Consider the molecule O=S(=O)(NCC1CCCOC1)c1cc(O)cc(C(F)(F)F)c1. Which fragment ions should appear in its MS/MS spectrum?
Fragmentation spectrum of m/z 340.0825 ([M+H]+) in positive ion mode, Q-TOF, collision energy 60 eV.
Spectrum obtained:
strong (>30%): 161.021
medium (5-30%): 70.067 79.056 81.072 83.029 113.021
weak (<5%): 77.040 189.027
Collision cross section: 172.6
